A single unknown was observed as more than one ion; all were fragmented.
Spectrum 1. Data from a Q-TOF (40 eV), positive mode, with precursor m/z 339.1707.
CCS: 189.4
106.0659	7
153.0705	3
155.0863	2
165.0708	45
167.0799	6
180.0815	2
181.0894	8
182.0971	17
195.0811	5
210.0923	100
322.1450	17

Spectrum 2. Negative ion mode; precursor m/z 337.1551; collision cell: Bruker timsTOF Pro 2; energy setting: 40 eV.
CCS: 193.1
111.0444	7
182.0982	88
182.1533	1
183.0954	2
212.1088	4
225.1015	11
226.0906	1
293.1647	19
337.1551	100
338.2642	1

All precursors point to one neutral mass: 338.1634 from 339.1707 as [M+H]+; 338.1624 from 337.1551 as [M-H]-.
Question: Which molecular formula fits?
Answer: C20H22N2O3
Question: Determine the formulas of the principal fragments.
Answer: from the [M+H]+ precursor, 322.1450 C20H20NO3+; 210.0923 C14H12NO+; 182.0971 C13H12N+; 181.0894 C13H11N+; 165.0708 C13H9+
Question: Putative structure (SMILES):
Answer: NCc1ccc(-c2cccc(C(=O)NC3CCC(C(=O)O)C3)c2)cc1
